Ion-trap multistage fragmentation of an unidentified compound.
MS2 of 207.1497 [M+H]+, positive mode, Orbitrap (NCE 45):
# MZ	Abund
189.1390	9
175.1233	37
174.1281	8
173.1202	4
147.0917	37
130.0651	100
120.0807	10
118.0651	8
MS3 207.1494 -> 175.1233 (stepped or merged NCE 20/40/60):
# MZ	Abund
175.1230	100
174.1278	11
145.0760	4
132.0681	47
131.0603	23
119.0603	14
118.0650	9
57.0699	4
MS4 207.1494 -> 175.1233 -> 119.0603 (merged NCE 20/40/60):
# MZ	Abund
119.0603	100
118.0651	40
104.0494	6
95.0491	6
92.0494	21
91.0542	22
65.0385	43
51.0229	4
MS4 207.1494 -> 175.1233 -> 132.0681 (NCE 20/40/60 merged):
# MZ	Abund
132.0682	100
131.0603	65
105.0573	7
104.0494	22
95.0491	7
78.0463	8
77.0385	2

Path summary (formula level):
C12H19N2O+ -(CH4O)-> C11H15N2+ -(C4H8)-> C7H7N2+
C12H19N2O+ -(CH4O)-> C11H15N2+ -(C3H7)-> C8H8N2+
formula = C12H18N2O
smiles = CCCCc1ccc(N=CNO)c(C)c1
